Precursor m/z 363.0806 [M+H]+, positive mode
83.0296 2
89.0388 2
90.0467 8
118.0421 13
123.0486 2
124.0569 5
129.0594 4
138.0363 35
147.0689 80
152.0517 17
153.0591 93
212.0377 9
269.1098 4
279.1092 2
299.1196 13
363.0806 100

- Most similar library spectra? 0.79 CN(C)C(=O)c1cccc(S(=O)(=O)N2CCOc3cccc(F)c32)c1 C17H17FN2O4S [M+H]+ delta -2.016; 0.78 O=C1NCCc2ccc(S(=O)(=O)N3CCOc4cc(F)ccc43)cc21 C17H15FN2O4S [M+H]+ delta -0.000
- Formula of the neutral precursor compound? C17H15FN2O4S
- Identify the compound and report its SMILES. O=C1NCCc2ccc(S(=O)(=O)N3CCOc4cccc(F)c43)cc21
- Assigned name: 7-[(5-fluoro-3,4-dihydro-2H-1,4-benzoxazin-4-yl)sulfonyl]-1,2,3,4-tetrahydroisoquinolin-1-one
- Instrument: Bruker timsTOF Pro 2
- CE: 20/40/60 eV combined
- Collision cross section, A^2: 195.0
